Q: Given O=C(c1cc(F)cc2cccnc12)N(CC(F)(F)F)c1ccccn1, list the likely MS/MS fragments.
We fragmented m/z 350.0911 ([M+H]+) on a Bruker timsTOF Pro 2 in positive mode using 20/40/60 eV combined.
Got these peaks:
TALL (over 30%): m/z 146.0410 174.0365 [C10H5FNO+]
MEDIUM (5 to 30%): m/z 126.0347
SHORT (up to 5%): m/z 154.0409 350.0921 [C17H12F4N3O+]
